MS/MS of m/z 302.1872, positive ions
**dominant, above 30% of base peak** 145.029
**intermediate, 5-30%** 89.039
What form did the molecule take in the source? [M+H]+. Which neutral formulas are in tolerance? C9H25ClFN7O (+2.0 ppm), C15H28NO3P (-2.5 ppm), C17H23N3O2 (+3.0 ppm); 16 CHNOPSFCl formulas within 10 ppm. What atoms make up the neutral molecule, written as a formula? C17H23N3O2. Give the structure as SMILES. CN1CCN(CCCNC(=O)c2cc3ccccc3o2)CC1. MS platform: Bruker timsTOF Pro 2. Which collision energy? 60 eV.
